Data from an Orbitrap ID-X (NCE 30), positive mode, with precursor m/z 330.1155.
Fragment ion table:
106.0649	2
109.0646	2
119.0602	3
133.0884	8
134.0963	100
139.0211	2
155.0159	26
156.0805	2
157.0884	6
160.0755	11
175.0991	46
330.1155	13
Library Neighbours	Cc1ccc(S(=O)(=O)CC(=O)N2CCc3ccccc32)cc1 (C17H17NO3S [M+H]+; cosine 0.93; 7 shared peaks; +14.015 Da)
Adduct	[M+H]+
Formula	C18H19NO3S
Smiles	Cc1ccc(S(=O)(=O)CC(=O)N2c3ccccc3CC2C)cc1
Name	2-methyl-1-{[(4-methylphenyl)sulfonyl]acetyl}indoline
